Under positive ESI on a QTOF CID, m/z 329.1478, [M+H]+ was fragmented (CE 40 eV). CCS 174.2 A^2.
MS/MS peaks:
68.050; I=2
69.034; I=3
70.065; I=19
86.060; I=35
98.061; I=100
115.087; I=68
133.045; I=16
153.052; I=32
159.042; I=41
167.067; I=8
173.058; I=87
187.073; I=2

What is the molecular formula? C16H19F3N2O2
Can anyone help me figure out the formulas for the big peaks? 173.058 C9H8F3+; 115.087 C5H11N2O+; 98.061 C5H8NO+
Q: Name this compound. 1-{3-[4-(trifluoromethyl)phenyl]butanoyl}pyrrolidine-3-carboxamide
Translate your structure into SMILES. CC(CC(=O)N1CCC(C(N)=O)C1)c1ccc(C(F)(F)F)cc1
